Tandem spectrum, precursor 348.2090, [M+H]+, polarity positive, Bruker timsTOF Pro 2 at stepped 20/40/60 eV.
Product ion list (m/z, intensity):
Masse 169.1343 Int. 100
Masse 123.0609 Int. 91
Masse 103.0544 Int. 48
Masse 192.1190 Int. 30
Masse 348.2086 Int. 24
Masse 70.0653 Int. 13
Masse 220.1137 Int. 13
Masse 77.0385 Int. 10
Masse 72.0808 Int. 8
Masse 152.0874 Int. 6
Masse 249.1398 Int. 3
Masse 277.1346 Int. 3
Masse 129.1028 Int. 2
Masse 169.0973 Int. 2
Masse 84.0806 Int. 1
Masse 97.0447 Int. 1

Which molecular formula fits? C19H26FN3O2
Report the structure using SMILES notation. O=C(CN(CCc1ccc(F)cc1)C1CC1)NCC(=O)N1CCCC1
